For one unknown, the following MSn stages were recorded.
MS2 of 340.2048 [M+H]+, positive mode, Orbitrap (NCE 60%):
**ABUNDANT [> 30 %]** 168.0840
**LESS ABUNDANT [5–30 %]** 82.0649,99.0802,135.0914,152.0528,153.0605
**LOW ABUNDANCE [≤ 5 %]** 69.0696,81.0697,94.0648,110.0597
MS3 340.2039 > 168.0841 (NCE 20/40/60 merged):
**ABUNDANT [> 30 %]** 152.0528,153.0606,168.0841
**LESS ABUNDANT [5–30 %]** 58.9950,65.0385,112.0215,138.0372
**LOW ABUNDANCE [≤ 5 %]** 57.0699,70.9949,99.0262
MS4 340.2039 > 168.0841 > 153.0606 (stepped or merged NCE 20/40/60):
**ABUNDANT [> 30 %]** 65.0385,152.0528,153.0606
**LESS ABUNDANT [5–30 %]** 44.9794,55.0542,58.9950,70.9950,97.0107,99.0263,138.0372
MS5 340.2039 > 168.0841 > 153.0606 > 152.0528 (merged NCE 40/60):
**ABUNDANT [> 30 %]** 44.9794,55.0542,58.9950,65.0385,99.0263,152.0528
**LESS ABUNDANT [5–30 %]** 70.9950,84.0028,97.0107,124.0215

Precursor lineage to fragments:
C17H30N3O2S+ -(C8H16N2O2)-> C9H14NS+ -(CH3)-> C8H11NS+ -(H)-> C8H10NS+
1. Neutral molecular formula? C17H29N3O2S
2. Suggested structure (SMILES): CC(NC(=O)N(C)CC1CCOCC1)c1nc(C(C)(C)C)cs1
